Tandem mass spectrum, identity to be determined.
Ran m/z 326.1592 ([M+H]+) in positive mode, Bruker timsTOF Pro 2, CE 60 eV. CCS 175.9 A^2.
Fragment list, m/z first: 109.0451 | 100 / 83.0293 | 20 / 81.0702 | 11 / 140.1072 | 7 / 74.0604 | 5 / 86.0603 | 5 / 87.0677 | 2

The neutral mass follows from [M+H]+ as 326.1592 - 1.0073 = 325.1519 Da.
The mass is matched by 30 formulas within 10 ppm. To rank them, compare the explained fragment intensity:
C15H18F3N5 +1.5 ppm, 100%
C12H19F4N5O -2.0 ppm, 100%
C17H24FNO2S +2.3 ppm, 100%
C12H22F3N5S -8.9 ppm, 100%
C17H21F2NO3 +9.1 ppm, 100%
Candidates C17H24FNO2S and C15H18F3N5 share identical fragment coverage; final call C17H24FNO2S (+2.3 ppm, RDBE 6).
Working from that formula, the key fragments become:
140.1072 C8H14NO+, loss of C9H11FOS
109.0451 C7H6F+, loss of C10H19NO2S; fluorobenzyl
86.0603 C4H8NO+, loss of C13H17FOS
81.0702 C6H9+, loss of C11H16FNO2S
74.0604 C3H8NO+, loss of C14H17FOS
Candidate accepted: C1CCCCC1CNC(=O)C(C)S(=O)Cc1ccccc1F, C17H24FNO2S.
